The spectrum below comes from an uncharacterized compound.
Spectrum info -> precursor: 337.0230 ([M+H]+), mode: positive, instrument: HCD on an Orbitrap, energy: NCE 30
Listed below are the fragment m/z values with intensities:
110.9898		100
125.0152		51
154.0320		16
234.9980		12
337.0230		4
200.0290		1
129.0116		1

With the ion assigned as [M+H]+, the free molecule has mass 337.0230 - 1.0073 = 336.0157.
Note: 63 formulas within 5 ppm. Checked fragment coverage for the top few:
C15H13ClN2OS2 -0.2 ppm, 100%
C14H13N2O2PS2 +0.3 ppm, 100%
C10H10F2N4O3S2 -1.5 ppm, 100%
C7H8F4N4O5S +1.7 ppm, 100%
In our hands C15H13ClN2OS2 and C14H13N2O2PS2 covered the product ions equally; we went with C15H13ClN2OS2 (-0.2 ppm, RDBE 10).
Reading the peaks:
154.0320 C7H8NOS+, loss of C8H6ClNS
125.0152 C7H6Cl+, loss of C8H8N2OS2; chlorobenzyl
110.9898 C5H3OS+, loss of C10H11ClN2S
These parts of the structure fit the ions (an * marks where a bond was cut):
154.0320 *CCN(*)C(=O)c1cccs1
125.0152 *Cc1ccccc1Cl
110.9898 *C(=O)c1cccs1
Hence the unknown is O=C(c1cccs1)N1CCN=C1SCc1ccccc1Cl, corresponding to C15H13ClN2OS2.
